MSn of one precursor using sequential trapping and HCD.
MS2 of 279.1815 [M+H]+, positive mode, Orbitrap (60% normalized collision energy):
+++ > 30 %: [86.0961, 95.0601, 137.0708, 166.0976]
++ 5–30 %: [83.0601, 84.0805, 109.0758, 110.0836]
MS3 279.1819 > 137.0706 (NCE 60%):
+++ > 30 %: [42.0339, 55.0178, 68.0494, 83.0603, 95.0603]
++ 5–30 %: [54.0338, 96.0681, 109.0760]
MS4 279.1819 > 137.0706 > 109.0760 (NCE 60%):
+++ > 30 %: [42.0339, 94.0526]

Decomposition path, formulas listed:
C14H23N4O2+ -(C7H14N2O)-> C7H9N2O+ -(CO)-> C6H9N2+
Formula: C14H22N4O2
Smiles: Cn1cncc1CCC(=O)NCC(=O)N1CCCCC1
